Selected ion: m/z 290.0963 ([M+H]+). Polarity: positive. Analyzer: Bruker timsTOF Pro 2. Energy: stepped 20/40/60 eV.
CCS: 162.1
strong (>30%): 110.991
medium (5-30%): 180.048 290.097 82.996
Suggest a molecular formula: C14H15N3O2S. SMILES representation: O=C(c1ccsc1)N1CCCC1c1noc(C2CC2)n1.
